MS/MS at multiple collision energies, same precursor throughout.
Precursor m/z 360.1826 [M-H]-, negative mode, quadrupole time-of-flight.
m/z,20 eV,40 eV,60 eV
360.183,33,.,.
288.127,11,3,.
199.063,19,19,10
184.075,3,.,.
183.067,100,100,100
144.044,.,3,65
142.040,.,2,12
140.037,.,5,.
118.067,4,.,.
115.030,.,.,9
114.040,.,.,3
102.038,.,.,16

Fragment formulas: 288.127 C17H14N5-, 183.067 C10H7N4-. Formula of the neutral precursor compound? C21H23N5O. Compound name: 1-[benzyl({2-methyl-[1,2,4]triazolo[1,5-c]quinazolin-5-yl})amino]-2-methylpropan-2-ol. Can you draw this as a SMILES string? Cc1nc2c3ccccc3nc(N(Cc3ccccc3)CC(C)(C)O)n2n1.
